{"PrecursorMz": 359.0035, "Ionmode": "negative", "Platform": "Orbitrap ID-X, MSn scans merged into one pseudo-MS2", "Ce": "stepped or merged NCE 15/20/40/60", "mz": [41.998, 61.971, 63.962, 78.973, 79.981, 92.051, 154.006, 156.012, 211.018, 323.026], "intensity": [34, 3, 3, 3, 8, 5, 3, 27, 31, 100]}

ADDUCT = [M+Cl]-
FORMULA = C14H13ClN2O3S
SMILES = NS(=O)(=O)c1ccc(CNC(=O)c2ccccc2Cl)cc1
